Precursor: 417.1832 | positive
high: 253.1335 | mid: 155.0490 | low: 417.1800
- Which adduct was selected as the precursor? [M+H]+
- Give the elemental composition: C23H21FN6O
- Assign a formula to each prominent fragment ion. 253.1335 C16H17N2O+, 155.0490 C11H7O+
- Inferred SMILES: O=C(c1cccc2ccccc12)N1CCN(Cc2nnnn2-c2cccc(F)c2)CC1
- MS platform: Orbitrap ID-X
- Energy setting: 15% (normalized)
